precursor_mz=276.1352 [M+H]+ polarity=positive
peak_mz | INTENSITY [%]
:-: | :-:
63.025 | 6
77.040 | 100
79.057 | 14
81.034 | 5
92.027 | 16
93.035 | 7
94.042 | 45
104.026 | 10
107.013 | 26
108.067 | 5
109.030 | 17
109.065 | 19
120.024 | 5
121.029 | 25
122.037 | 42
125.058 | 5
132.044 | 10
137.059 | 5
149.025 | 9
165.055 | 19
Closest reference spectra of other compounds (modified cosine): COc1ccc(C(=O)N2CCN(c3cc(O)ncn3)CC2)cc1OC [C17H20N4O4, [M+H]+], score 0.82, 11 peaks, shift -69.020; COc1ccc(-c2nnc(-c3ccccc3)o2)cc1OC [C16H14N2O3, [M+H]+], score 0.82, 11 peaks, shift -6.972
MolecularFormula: C14H17N3O3
Formula, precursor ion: C14H18N3O3+
What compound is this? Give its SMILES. CCn1cc(NC(=O)c2ccc(OC)c(OC)c2)cn1
Which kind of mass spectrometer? Bruker timsTOF Pro 2
Which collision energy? 60 eV
Collision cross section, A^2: 173.1
